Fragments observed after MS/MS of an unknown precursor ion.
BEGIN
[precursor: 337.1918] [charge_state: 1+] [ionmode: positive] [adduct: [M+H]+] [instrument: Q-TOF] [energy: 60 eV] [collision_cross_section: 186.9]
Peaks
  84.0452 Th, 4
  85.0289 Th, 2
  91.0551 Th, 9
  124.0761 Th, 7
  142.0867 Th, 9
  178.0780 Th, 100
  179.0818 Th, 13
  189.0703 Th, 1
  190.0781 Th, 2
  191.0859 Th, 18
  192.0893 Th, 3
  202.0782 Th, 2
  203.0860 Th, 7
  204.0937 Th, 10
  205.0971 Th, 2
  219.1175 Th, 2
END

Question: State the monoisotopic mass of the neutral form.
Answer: 336.1838
Question: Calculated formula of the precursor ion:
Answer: C21H25N2O2+
Question: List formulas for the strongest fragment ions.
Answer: 204.0937 C16H12+, 191.0859 C15H11+, 178.0780 C14H10+, 142.0867 C7H12NO2+, 91.0551 C7H7+
Question: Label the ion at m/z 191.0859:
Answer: C15H11+
Question: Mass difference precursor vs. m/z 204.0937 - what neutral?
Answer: C5H13N2O2
Question: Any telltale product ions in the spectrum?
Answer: 91.0551 = benzyl/tropylium
Question: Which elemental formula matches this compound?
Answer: C21H24N2O2
Question: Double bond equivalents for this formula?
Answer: 11
Question: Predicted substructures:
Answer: amide, alcohol, primary amine, benzene ring
Question: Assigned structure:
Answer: NCC(O)CC(=O)NCC1CC2c3ccccc3C1c1ccccc12
Question: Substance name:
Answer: 4-amino-3-hydroxy-N-({tetracyclo[6.6.2.0^{2,7}.0^{9,14}]hexadeca-2,4,6,9,11,13-hexaen-15-yl}methyl)butanamide
